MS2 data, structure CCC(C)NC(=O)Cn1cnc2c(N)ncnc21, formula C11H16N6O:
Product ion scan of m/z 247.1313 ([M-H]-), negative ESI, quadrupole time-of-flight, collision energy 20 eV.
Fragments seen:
148.0631 100 C6H6N5-
247.1311 31 C11H15N6O-
134.0473 20 C5H4N5-
174.0423 9 C7H4N5O-
121.0516 7 C5H5N4-
132.0431 5
146.0469 5 C6H4N5-
131.0360 4 C6H3N4-
119.0361 2 C5H3N4-
133.0388 2
Ion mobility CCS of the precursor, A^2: 158.9
